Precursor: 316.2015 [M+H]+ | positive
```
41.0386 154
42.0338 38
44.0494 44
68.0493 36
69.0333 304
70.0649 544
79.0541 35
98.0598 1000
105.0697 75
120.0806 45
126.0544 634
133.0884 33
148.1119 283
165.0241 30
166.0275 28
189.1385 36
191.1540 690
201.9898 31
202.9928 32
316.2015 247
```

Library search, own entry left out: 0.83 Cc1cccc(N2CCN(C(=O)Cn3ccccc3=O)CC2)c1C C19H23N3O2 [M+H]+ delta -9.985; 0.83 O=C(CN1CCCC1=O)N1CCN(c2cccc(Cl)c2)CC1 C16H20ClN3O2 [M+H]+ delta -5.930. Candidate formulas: C13H26ClN7 (+1.3 ppm), C18H25N3O2 (-1.4 ppm), C13H25F4N3O (+2.7 ppm), C11H22FN9O (+3.5 ppm), C11H25N9S (-3.6 ppm); 10 CHNOPSFCl formulas within 5 ppm. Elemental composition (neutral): C18H25N3O2. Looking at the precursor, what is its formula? C18H26N3O2+. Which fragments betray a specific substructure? 70.0649 = pyrrolinium (proline/pyrrolidine immonium). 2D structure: Cc1cccc(C)c1N1CCN(C(=O)CN2CCCC2=O)CC1. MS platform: Orbitrap ID-X, MSn scans merged into one pseudo-MS2. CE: stepped or merged NCE 20/30/40/60.
